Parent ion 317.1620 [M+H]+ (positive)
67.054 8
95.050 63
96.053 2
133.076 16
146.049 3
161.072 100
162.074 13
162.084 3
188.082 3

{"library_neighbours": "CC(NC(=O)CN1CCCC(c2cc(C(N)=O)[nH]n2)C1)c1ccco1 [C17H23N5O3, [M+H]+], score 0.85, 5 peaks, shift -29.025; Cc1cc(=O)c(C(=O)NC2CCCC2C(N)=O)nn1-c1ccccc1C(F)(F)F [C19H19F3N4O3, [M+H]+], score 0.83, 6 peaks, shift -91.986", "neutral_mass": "316.1535", "formula": "C16H20N4O3", "rdbe": "9", "groups": "amide; benzene ring; imidazole", "smiles": "Cn1c(=O)n(CC(=O)NC2CCCC2C(N)=O)c2ccccc21", "name": "2-[2-(3-methyl-2-oxo-2,3-dihydro-1H-1,3-benzodiazol-1-yl)acetamido]cyclopentane-1-carboxamide", "instrument": "Bruker timsTOF Pro 2", "collision_energy": "40 eV"}
